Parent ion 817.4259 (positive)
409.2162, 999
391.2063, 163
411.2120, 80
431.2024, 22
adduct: [2M+H]+
neutral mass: 408.2083
formula: C21H32N2O4S
precursor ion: C42H65N4O8S2+
rdbe: 7
instrument: Bruker timsTOF Pro 2
collision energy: 20 eV
ccs: 280.8
